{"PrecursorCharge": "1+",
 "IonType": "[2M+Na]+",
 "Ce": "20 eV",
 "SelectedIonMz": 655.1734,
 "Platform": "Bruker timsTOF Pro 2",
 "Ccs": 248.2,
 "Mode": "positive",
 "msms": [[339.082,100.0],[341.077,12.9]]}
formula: C13H20N2O3S2
precursor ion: C26H40N4NaO6S4+
